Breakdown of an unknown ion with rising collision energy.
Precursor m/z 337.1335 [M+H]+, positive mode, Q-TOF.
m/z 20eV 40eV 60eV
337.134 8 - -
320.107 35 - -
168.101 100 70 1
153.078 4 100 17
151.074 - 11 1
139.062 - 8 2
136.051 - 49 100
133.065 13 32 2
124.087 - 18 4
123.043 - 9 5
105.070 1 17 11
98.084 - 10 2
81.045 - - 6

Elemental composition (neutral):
C15H20N4O3S
Write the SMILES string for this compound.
Cc1ccc(C)c(S(=O)(=O)Nc2c(C(C)C)n[nH]c2C(N)=O)c1
